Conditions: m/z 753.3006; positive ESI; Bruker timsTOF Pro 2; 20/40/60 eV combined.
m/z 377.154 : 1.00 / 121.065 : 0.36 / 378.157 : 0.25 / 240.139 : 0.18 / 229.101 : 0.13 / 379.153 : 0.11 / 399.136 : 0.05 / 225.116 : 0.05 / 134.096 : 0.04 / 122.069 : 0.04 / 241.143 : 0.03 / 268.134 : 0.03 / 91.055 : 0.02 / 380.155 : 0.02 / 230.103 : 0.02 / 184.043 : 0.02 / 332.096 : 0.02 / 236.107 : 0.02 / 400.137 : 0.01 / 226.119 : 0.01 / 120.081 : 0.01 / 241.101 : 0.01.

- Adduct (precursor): [2M+H]+
- Formula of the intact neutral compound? C19H24N2O4S
- Tentative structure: CN(C)S(=O)(=O)c1cc(C)c(C)c(NC(=O)Cc2ccccc2OC)c1
